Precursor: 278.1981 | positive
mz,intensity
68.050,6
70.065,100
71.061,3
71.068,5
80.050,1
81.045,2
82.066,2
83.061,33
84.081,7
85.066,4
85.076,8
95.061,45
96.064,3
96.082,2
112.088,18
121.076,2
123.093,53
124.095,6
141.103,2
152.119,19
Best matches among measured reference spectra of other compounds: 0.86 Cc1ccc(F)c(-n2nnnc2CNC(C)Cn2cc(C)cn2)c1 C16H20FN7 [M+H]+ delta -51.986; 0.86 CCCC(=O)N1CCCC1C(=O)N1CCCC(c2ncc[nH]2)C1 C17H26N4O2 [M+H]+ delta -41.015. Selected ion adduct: [M+H]+. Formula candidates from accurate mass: C14H23N5O (+2.0 ppm), C11H24FN5O2 (-2.1 ppm), C14H31NS2 (+3.7 ppm), C12H28N3O2P (-3.9 ppm); 6 CHNOPSFCl formulas within 10 ppm. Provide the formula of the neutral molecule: C14H23N5O. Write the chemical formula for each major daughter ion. 123.093 C7H11N2+; 95.061 C5H7N2+; 70.065 C4H8N+. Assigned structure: CCCCc1nc(CNC(C)Cn2cc(C)cn2)no1. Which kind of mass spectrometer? Bruker timsTOF Pro 2. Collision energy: 40 eV. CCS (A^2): 171.2.
